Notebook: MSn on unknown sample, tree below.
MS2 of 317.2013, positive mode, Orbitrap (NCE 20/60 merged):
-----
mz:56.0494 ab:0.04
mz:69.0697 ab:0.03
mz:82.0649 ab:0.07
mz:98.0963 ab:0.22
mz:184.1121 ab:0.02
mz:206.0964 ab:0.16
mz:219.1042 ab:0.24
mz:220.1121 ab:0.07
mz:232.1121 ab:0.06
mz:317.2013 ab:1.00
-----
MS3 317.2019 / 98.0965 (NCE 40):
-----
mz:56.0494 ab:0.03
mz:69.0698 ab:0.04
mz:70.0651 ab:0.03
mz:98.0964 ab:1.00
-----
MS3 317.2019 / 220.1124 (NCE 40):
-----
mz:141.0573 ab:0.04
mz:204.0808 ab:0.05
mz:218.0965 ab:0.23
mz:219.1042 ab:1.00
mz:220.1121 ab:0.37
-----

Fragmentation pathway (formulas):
C22H25N2+, minus C16H13N gives C6H12N+
C22H25N2+, minus C6H11N gives C16H14N+
{"adduct": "[M+H]+", "formula": "C22H24N2", "name": "Pipequaline", "smiles": "c1c(-c2ccccc2)nc2ccccc2c1CCC1CCNCC1"}
